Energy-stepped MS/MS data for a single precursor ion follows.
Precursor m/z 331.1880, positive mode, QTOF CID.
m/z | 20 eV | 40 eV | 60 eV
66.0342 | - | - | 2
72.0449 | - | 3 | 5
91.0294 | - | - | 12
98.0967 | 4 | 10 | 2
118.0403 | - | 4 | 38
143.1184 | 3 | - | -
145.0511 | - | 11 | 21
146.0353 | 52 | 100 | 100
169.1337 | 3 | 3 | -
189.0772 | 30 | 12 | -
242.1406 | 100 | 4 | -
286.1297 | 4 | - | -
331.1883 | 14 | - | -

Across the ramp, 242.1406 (C13H16N5+) is the base peak at the low end and 146.0353 (C7H4N3O+) at the high end.
1. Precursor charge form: [M+H]+
2. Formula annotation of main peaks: 242.1406 C13H16N5+, 189.0772 C9H9N4O+, 146.0353 C7H4N3O+, 145.0511 C7H5N4+, 118.0403 C6H4N3+, 98.0967 C6H12N+
3. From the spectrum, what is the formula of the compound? C16H22N6O2
4. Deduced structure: CN(C)C(=O)N1CCN(C(=O)c2cnn3cccnc23)C(C)(C)C1
